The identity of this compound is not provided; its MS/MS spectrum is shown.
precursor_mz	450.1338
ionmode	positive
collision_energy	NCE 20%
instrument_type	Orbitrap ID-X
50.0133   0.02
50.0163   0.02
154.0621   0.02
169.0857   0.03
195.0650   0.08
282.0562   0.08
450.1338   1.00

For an [M+H]+ ion, the uncharged species has mass 450.1338 - 1.0073 = 449.1265 Da.
Taking C25H20FNO6 from the 123 candidates at 5 ppm (-2.1 ppm error, RDBE 16).
My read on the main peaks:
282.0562 C16H9FNO3+, loss of C9H12O3
195.0650 C10H11O4+, loss of C15H10FNO2
The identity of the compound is COc1cc(C(=O)Nc2ccc3oc(-c4ccccc4F)cc(=O)c3c2)cc(OC)c1OC, formula C25H20FNO6.
